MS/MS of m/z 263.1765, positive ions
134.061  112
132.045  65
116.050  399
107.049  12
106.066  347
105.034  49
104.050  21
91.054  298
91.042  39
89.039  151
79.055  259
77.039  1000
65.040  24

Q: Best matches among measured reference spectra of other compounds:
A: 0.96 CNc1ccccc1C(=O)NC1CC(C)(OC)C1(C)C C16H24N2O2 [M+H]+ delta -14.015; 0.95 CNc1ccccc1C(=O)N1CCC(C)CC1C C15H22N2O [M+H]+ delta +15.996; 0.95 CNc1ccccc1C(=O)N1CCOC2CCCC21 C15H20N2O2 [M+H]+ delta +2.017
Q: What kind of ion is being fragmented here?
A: [M+H]+
Q: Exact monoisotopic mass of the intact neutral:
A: 262.1681
Q: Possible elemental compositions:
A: C12H23FN2O3 (-0.2 ppm), C15H22N2O2 (+4.2 ppm), C10H23ClN6 (+7.4 ppm), C12H26N2O2S (-8.7 ppm), C10H20F2N6 (-9.6 ppm); 8 CHNOPSFCl formulas within 10 ppm
Q: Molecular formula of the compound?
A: C15H22N2O2
Q: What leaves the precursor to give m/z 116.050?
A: C7H17NO2
Q: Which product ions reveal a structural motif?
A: 105.034 = benzoyl; 77.039 = phenyl
Q: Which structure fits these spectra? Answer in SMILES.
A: CNc1ccccc1C(=O)NC1CCOC(C)(C)C1
Q: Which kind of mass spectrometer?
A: Bruker timsTOF Pro 2
Q: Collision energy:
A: 60 eV
